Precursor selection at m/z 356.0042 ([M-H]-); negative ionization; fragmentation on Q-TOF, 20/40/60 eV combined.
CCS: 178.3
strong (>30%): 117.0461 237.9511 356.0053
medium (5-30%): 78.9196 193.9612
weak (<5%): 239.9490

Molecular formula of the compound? C16H12BrN3O2. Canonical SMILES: N#Cc1cccc(NC(=O)CNC(=O)c2cccc(Br)c2)c1.
